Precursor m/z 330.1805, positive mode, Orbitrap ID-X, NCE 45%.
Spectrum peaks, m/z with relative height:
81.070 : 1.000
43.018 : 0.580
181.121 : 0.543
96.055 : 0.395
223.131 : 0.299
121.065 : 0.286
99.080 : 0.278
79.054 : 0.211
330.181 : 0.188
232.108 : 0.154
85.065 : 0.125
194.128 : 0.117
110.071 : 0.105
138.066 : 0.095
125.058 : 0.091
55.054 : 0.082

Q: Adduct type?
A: [M+H]+
Q: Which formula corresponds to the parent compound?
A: C18H23N3O3
Q: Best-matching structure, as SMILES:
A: Cc1ccccc1OCC(=O)Nc1cnn(CC2CCCCO2)c1
